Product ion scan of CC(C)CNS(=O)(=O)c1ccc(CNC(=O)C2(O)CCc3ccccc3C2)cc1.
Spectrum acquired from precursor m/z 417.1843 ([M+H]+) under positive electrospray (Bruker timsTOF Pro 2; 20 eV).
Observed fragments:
129.0705:3[C10H9+] 131.0863:100[C10H11+] 162.1287:45[C11H16N+] 213.0333:8 219.1177:12 226.0905:44[C11H16NO2S+] 228.1056:3[C11H18NO2S+] 243.1171:5 265.0686:5 269.0959:40 283.0790:8 356.1681:6 399.1750:34[C22H27N2O3S+] 417.1851:81[C22H29N2O4S+]
